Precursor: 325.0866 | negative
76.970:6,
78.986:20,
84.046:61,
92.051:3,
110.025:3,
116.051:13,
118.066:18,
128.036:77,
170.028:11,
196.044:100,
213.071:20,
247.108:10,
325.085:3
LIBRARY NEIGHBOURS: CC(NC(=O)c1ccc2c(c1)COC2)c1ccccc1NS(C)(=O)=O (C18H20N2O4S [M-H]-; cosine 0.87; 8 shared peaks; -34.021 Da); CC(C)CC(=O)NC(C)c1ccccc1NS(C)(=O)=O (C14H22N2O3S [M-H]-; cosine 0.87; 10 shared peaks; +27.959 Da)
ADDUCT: [M-H]-
FORMULA: C14H18N2O5S
SMILES: CC(NC(=O)C1CC1C(=O)O)c1ccccc1NS(C)(=O)=O
INSTRUMENT: Bruker timsTOF Pro 2
COLLISION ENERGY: 40 eV
CCS: 169.1
